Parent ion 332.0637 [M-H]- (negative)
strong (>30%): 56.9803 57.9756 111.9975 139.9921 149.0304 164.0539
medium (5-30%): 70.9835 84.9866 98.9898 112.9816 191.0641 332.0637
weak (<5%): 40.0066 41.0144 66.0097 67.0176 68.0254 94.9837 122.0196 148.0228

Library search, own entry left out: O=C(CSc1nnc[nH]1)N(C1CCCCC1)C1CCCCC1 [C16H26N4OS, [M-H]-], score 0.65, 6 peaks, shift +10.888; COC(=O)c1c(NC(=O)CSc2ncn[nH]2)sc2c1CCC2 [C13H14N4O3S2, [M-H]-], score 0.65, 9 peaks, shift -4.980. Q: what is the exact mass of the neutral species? 333.0718. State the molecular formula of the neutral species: C14H15N5OS2. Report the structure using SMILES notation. CC1CCc2c(sc(NC(=O)CSc3ncn[nH]3)c2C#N)C1. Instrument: Orbitrap ID-X, MSn scans merged into one pseudo-MS2. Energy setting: NCE 20/30/40/60 merged.
